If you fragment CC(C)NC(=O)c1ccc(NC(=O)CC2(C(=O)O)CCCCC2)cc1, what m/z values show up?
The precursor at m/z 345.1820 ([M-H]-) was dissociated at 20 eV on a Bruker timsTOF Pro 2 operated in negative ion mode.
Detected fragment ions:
mid, 5 to 30%: 327.1714 | high, over 30%: 167.0715	177.1034	345.1835
Ion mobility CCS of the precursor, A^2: 195.9
